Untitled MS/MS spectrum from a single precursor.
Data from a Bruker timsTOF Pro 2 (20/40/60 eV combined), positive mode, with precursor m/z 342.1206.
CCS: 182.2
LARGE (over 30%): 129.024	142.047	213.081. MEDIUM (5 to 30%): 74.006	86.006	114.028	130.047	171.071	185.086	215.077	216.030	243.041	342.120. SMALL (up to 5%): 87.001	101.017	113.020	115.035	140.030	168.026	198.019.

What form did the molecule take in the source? [M+H]+. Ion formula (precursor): C14H18F2N5OS+. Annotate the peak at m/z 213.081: C8H13N4OS+. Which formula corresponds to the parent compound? C14H17F2N5OS. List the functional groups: amide; thioether; benzene ring; aryl fluoride. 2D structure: CCCCn1nnnc1CSCC(=O)Nc1ccc(F)c(F)c1. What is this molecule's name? 2-{[(1-butyl-1H-1,2,3,4-tetrazol-5-yl)methyl]sulfanyl}-N-(3,4-difluorophenyl)acetamide.
